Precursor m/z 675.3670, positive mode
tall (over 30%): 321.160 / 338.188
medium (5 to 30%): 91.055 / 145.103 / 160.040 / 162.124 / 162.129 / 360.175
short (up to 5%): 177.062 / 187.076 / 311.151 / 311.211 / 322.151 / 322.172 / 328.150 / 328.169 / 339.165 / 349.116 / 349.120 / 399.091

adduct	[2M+H]+
formula	C20H23N3O2
name	3-[({[(1-phenylcyclobutyl)methyl]carbamoyl}amino)methyl]benzamide
smiles	NC(=O)c1cccc(CNC(=O)NCC2(c3ccccc3)CCC2)c1
instrument	Bruker timsTOF Pro 2
collision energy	20/40/60 eV combined
ccs	251.1
